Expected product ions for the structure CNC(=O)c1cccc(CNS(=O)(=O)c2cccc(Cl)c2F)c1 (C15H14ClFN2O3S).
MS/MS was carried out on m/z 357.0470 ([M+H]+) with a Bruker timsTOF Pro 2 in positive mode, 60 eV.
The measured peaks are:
intense (>30%): 89.039 [C7H5+], 91.054 [C7H7+], 119.050 [C8H7O+], 120.081 [C8H10N+] | moderate (5-30%): 77.039 [C6H5+], 104.050, 105.057 [C7H7N+], 118.065 [C8H8N+], 128.991 [C6H3ClF+], 148.076 [C9H10NO+], 183.061
Collision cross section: 177.1
